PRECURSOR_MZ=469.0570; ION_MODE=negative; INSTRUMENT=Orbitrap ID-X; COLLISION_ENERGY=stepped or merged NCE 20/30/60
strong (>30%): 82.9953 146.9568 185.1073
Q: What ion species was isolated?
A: [M+HCOO]-
Q: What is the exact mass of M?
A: 424.0585
Q: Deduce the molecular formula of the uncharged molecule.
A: C18H20N2O4S3
Q: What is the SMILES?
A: c1ccc2c(CCNC3CS(=O)(=O)CC3S(=O)(=O)c3cccs3)c[nH]c2c1
